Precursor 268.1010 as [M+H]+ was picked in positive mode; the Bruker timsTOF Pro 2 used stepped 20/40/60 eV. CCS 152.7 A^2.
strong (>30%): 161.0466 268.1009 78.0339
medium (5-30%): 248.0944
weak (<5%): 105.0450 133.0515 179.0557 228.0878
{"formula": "C11H11F2N5O", "smiles": "Cn1nnc2c(C(=O)N3CCC(F)(F)C3)ccnc21"}
